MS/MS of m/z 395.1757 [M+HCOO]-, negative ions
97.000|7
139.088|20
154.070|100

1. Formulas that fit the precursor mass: C17H26N4O2S (-0.4 ppm), C19H27ClN2O2 (+4.0 ppm), C10H26F3N6O2P (-9.1 ppm); 44 CHNOPSFCl formulas within 10 ppm
2. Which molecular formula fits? C17H26N4O2S
3. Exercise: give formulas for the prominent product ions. 154.070 C8H12NS-, 139.088 C7H11N2O-, 97.000 C4H3NS-
4. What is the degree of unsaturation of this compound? 7
5. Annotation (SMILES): CC(C)(C)c1csc(CCNC(=O)N2CC(=O)N(CC3CC3)C2)n1
6. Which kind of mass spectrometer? Bruker timsTOF Pro 2
7. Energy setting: 40 eV
8. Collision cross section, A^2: 202.1
